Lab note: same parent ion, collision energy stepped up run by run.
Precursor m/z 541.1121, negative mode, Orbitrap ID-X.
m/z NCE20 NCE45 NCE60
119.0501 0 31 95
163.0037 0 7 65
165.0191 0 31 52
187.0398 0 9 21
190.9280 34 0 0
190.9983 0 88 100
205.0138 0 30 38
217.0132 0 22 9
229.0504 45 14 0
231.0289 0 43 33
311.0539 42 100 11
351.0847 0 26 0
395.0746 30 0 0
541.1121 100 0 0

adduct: [M-H]-
fragments: 395.0746 C21H15O8-, 351.0847 C20H15O6-, 311.0539 C17H11O6-, 231.0289 C12H7O5-, 229.0504 C13H9O4-, 217.0132 C11H5O5-, 187.0398 C11H7O3-, 165.0191 C8H5O4-
formula: C30H22O10
class: Flavonoids / Biflavonoids and polyflavonoids
smiles: O=C1CC(c2ccc(O)cc2)Oc2cc(O)c(-c3c(O)cc(O)c4c3OC(c3ccc(O)cc3)CC4=O)c(O)c21
name: Rhusflavone
